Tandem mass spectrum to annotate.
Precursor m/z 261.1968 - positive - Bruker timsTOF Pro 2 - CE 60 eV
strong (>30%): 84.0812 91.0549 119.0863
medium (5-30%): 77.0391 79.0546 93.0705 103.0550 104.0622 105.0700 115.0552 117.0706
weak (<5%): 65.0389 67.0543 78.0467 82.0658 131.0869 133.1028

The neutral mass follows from [M+H]+ as 261.1968 - 1.0073 = 260.1895 Da.
Accurate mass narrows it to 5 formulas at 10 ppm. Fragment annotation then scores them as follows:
C13H25FN2O2 -1.9 ppm, 21%
C16H24N2O +2.5 ppm, 100%
C14H29O2P -3.8 ppm, 0%
C9H21FN8 +8.5 ppm, 33%
Selected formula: C16H24N2O (error +2.5 ppm, RDBE 6).
The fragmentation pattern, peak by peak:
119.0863 C9H11+, loss of C7H14N2O
117.0706 C9H9+, loss of C7H16N2O
104.0622 C8H8+, loss of C8H17N2O
103.0550 C8H7+, loss of C8H18N2O
91.0549 C7H7+, loss of C9H18N2O; benzyl/tropylium
84.0812 C5H10N+, loss of C11H15NO; tetrahydropyridinium (piperidine type)
77.0391 C6H5+, loss of C10H20N2O; phenyl
The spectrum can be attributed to 3-(2,4-dimethylphenyl)-N-(piperidin-3-yl)propanamide, C16H24N2O, Cc1ccc(CCC(=O)NC2CCCNC2)c(C)c1.
